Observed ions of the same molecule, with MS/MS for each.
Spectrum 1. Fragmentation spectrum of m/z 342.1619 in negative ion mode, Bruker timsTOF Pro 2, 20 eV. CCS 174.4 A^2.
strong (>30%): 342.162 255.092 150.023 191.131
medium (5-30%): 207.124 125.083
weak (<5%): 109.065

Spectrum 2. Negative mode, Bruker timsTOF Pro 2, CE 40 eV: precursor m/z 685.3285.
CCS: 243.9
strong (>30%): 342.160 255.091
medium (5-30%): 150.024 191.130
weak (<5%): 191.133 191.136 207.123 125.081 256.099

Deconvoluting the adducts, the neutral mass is 343.1692 from 342.1619 as [M-H]-; 343.1679 from 685.3285 as [2M-H]-.
Deduce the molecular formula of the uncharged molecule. C14H25N5O3S. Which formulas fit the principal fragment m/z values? from the [M-H]- precursor, 255.092 C10H15N4O2S-; 191.131 C10H15N4-; 150.023 C4H8NO3S-; 125.083 C5H9N4-. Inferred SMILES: CCc1nc(CN2CCCC(S(=O)(=O)N3CCOCC3)C2)n[nH]1.
